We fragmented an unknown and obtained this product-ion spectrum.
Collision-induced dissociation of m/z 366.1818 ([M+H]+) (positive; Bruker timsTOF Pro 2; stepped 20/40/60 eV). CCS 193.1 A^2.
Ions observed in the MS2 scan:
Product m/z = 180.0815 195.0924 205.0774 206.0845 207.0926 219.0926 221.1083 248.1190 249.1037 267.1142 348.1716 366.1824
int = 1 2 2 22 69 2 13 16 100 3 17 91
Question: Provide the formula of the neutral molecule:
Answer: C21H23N3O3
Question: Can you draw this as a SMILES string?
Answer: O=C(CCc1nc2ccccc2n1-c1ccccc1)NC1(CO)CCOC1
